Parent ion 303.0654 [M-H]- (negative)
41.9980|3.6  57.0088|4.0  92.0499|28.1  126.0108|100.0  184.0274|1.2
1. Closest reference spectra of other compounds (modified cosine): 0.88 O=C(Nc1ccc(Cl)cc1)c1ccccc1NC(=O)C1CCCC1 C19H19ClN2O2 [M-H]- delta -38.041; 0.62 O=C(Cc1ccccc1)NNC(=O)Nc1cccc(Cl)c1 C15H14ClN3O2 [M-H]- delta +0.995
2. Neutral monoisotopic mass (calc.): 304.0727
3. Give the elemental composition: C14H13ClN4O2
4. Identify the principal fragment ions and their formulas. 92.0499 C6H6N-, 57.0088 CHN2O-, 41.9980 CNO-
5. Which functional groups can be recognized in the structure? urea, benzene ring, aryl chloride
6. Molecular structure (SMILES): c1cc(NC(=O)NNC(=O)Nc2ccccc2)ccc1Cl
7. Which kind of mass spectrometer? Orbitrap ID-X
8. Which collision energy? 60% (normalized)
